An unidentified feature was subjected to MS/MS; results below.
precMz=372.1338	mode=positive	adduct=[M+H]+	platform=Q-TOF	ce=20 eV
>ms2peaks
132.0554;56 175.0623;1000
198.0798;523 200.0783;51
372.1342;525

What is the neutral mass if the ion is [M+H]+? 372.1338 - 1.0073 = 371.1265 Da.
Formula: C17H18ClN7O, +1.0 ppm, RDBE 12 (one of 97 candidates at 10 ppm).
Fragment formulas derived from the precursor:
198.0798 C9H13ClN3+, loss of C8H6N4O
175.0623 C8H7N4O+, loss of C9H12ClN3
132.0554 C7H6N3+, loss of C10H13ClN4O
Fragment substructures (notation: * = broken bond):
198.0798 *N1CCN(c2ccncc2Cl)CC1
175.0623 *C(=O)NCc1nnc2ccccn12
132.0554 *Cc1nnc2ccccn12
Final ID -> O=C(NCc1nnc2ccccn12)N1CCN(c2ccncc2Cl)CC1 | C17H18ClN7O
